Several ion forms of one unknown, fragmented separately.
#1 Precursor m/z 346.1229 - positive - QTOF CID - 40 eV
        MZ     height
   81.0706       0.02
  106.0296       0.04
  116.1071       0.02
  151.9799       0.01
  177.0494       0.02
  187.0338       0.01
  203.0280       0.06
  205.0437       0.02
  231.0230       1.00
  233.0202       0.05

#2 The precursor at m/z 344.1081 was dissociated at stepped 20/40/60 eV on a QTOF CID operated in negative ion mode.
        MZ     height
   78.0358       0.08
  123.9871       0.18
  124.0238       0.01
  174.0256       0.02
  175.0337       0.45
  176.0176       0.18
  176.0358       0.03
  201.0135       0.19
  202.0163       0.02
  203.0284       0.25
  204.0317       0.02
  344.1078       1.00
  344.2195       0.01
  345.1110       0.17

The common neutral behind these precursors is 345.1156 from 346.1229 as [M+H]+, 345.1154 from 344.1081 as [M-H]-.
Molecular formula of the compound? C17H19N3O3S. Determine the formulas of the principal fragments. from the [M+H]+ precursor, 231.0230 C11H7N2O2S+, 203.0280 C10H7N2OS+, 106.0296 C6H4NO+. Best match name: N-(2-{[(oxan-2-yl)methyl]carbamoyl}thiophen-3-yl)pyridine-4-carboxamide. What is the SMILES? O=C(Nc1ccsc1C(=O)NCC1CCCCO1)c1ccncc1.
